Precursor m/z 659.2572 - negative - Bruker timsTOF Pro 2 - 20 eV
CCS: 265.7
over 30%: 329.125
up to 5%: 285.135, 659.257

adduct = [2M-H]-
formula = C16H18N4O4
fragments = 329.125 C16H17N4O4-
smiles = CC(C)C(NC(=O)c1cncc(C(=O)O)c1)c1nc(C2CC2)no1
